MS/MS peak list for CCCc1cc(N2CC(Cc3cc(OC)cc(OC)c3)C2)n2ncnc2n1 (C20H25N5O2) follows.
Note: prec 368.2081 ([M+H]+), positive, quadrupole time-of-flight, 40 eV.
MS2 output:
mz,intensity,formula
368.209,6,C20H26N5O2+
191.108,100,C12H15O2+
190.109,21,C9H12N5+
189.092,4,C12H13O2+
178.110,23,C8H12N5+
176.084,38,
175.076,5,C11H11O2+
161.062,13,C10H9O2+
160.089,34,
159.081,12,C11H11O+
151.076,4,C9H11O2+
145.065,6,C10H9O+
144.058,4,C8H6N3+
137.061,7,C8H9O2+
121.066,11,C8H9O+
Ion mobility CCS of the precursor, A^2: 181.8
